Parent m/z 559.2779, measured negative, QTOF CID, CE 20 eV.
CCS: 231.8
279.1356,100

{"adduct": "[2M-H]-", "formula": "C14H20N2O4"}
